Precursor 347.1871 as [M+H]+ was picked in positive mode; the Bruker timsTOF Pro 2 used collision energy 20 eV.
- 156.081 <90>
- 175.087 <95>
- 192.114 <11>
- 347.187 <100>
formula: C21H22N4O
precursor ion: C21H23N4O+
fragments: 192.114 C10H14N3O+; 175.087 C10H11N2O+; 156.081 C11H10N+
groups: amide, benzene ring, pyridine
smiles: O=C(NCCc1ccc2ccccc2n1)c1ccc(NCC2CC2)nc1
